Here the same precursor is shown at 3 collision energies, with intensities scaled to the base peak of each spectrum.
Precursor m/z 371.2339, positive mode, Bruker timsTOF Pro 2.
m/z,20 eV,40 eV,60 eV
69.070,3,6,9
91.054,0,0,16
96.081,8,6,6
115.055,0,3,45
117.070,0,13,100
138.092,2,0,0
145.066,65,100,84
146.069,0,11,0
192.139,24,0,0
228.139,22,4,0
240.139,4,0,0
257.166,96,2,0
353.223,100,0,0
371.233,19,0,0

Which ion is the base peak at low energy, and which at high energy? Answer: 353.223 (C22H29N2O2+) and 117.070 (C9H9+), respectively.
{"adduct": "[M+H]+", "formula": "C22H30N2O3", "smiles": "C=CC(C)(C)C(=O)N1CCC(O)(CNC(=O)c2cccc3c2CCC3)CC1", "name": "N-{[1-(2,2-dimethylbut-3-enoyl)-4-hydroxypiperidin-4-yl]methyl}-2,3-dihydro-1H-indene-4-carboxamide"}
